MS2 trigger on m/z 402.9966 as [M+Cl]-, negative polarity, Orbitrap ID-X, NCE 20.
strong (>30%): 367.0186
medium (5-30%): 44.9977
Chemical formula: C17H13BrN4O. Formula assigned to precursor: C17H13BrClN4O-.
